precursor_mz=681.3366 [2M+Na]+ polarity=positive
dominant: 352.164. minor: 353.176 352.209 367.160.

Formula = C18H23N3O3
Rdbe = 9
Instrument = Bruker timsTOF Pro 2
Collision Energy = 20/40/60 eV combined
Ccs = 280.3
